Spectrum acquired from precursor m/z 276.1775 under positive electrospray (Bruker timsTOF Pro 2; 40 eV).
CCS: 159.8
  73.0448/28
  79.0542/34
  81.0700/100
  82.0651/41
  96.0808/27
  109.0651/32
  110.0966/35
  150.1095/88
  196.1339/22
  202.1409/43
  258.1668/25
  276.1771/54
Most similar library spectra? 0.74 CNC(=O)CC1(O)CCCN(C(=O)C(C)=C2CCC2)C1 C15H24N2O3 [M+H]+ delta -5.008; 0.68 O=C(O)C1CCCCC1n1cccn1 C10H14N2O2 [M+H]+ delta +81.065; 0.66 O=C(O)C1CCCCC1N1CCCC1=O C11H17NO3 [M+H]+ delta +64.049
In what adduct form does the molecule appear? [M+H]+
What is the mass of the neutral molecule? 275.1697
Which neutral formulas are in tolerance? C9H21N7O3 (-1.3 ppm), C14H23F2NO2 (+2.0 ppm), C17H25NS (-2.0 ppm), C17H22FNO (+6.1 ppm), C14H26FNOS (-6.1 ppm); 6 CHNOPSFCl formulas within 10 ppm
What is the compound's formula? C14H23F2NO2
What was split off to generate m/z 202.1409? C3H6O2
Identify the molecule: 6-(2-ethyl-4,4-difluorobutyl)-6-azaspiro[2.5]octane-1-carboxylic acid
Give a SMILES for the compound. CCC(CC(F)F)CN1CCC2(CC1)CC2C(=O)O
